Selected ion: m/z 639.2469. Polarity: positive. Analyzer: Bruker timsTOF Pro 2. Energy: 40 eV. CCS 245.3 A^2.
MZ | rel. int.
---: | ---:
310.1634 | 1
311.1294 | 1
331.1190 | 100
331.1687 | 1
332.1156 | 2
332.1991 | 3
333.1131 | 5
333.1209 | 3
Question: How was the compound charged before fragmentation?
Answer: [2M+Na]+
Question: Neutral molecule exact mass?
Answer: 308.1292
Question: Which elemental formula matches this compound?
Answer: C16H21ClN2O2
